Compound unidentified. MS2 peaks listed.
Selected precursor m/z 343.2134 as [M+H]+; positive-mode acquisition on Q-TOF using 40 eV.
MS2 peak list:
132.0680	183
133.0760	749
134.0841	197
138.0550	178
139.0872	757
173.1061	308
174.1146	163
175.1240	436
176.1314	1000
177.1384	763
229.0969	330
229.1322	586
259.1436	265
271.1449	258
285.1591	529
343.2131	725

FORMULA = C19H26N4O2
SMILES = CC1CN(C)c2ccccc2N(C(=O)C2CC(=O)N(C3CNC3)C2)C1
